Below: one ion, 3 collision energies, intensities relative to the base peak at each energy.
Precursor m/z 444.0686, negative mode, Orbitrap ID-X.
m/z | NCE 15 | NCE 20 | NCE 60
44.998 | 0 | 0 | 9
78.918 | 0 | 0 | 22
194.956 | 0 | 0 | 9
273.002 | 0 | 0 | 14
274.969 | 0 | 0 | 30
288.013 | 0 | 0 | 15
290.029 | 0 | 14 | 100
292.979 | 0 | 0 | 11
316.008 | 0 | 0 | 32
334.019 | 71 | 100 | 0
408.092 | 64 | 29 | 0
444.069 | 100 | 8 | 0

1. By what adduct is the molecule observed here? [M+Cl]-
2. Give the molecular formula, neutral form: C18H24BrN3O3
3. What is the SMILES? CC(C)(C)OC(=O)N1C2CCC(C2)C1C(=O)Nc1ccc(Br)cc1N
